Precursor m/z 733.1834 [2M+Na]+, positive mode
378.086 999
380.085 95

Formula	C16H16F3N3OS
Instrument	Bruker timsTOF Pro 2
Collision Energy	20 eV
Ccs	243.0
